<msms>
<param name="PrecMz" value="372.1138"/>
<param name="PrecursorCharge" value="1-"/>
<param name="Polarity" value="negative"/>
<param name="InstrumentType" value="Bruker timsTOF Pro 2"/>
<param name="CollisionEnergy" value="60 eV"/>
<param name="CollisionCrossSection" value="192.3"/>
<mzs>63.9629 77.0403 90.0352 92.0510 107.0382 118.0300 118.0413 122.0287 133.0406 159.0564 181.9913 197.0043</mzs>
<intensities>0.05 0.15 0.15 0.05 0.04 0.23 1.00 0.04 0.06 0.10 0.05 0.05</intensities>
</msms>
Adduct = [M-H]-
Formula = C17H19N5O3S
Precursor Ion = C17H18N5O3S-
Fragments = 197.0043 C7H5N2O3S-; 181.9913 C7H4NO3S-; 118.0413 C6H4N3-; 118.0300 C7H4NO-; 92.0510 C6H6N-; 90.0352 C6H4N-; 77.0403 C6H5-; 63.9629 O2S-
Smiles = CC(C)NS(=O)(=O)c1ccc(NC(=O)Cn2nnc3ccccc32)cc1
